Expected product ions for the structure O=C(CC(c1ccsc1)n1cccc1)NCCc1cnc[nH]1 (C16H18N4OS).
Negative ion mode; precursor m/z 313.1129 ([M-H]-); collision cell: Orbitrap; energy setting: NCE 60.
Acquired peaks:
SMALL (<5%):
108.056 [C5H6N3-], 109.011 [C6H5S-], 246.069 [C12H12N3OS-]
MEDIUM (5-30%):
93.045 [C5H5N2-], 110.072 [C5H8N3-], 151.009
LARGE (>30%):
41.998 [CNO-], 66.034 [C4H4N-], 81.045 [C4H5N2-], 152.017 [C7H6NOS-]
